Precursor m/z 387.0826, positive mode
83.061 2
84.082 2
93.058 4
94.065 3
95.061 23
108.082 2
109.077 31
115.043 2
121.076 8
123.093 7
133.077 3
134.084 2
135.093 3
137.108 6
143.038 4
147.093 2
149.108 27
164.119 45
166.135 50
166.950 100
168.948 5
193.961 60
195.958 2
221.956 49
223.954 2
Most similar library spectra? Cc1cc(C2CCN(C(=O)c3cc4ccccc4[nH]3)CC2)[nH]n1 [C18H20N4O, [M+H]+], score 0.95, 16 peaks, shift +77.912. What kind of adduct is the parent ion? [M+H]+. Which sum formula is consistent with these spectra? C18H19BrN4O. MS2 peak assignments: 221.956 C9H5BrNO+, 193.961 C8H5BrN+, 166.135 C9H16N3+, 164.119 C9H14N3+, 149.108 C9H13N2+, 121.076 C7H9N2+, 109.077 C6H9N2+, 95.061 C5H7N2+. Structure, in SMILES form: Cc1cc(C2CCN(C(=O)c3cc4ccc(Br)cc4[nH]3)CC2)[nH]n1. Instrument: Bruker timsTOF Pro 2. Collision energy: 60 eV. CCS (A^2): 188.9.
